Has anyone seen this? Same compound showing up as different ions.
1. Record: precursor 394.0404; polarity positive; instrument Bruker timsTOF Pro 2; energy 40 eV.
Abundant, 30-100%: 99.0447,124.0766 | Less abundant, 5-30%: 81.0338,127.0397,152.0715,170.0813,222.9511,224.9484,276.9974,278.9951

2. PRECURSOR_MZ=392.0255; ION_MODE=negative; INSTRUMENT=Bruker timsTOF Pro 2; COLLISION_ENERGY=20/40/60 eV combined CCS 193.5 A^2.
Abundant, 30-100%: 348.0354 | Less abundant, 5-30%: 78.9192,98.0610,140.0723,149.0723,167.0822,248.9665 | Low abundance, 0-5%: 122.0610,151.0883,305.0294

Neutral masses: 393.0331 from 394.0404 as [M+H]+, 393.0328 from 392.0255 as [M-H]-.
Q: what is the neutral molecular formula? C16H16BrN3O4. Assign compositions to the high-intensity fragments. from the [M-H]- precursor, 348.0354 C15H15BrN3O2-, 248.9665 C10H6BrN2O-, 140.0723 C7H10NO2-, 98.0610 C5H8NO-, 78.9192 Br-. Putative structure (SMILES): CC(NC(=O)C1(C(=O)O)CCC1)c1nc(-c2ccc(Br)cc2)no1. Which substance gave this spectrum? 1-({1-[3-(4-bromophenyl)-1,2,4-oxadiazol-5-yl]ethyl}carbamoyl)cyclobutane-1-carboxylic acid.
